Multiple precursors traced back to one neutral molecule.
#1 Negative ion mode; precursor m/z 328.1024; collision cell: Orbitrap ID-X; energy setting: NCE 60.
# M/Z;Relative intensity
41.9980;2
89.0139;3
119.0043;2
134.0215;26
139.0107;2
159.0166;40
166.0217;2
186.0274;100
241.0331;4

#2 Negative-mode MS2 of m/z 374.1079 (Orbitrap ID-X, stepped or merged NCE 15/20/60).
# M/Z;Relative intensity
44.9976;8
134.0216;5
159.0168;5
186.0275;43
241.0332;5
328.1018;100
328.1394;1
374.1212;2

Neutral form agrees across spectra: 329.1097 from 328.1024 as [M-H]-; 329.1097 from 374.1079 as [M+HCOO]-.
Question: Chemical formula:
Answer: C13H14F3N5O2
Question: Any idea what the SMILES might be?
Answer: O=C(NCc1nnc2cc(C(F)(F)F)ccn12)N1CCOCC1
